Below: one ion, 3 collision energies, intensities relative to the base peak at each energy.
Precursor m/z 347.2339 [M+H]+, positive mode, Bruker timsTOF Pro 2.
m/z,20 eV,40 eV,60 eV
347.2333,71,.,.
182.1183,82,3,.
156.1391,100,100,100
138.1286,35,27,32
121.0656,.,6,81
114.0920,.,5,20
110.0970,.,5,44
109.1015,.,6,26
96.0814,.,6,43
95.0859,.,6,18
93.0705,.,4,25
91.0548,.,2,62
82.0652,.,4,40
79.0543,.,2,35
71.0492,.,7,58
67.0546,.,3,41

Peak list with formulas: 182.1183 C10H16NO2+; 156.1391 C9H18NO+; 138.1286 C9H16N+; 121.0656 C8H9O+; 114.0920 C6H12NO+; 110.0970 C7H12N+; 109.1015 C8H13+; 96.0814 C6H10N+. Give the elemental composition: C20H30N2O3. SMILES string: COc1cccc(CCCNC(=O)N2CCC(C3CCCO3)CC2)c1.
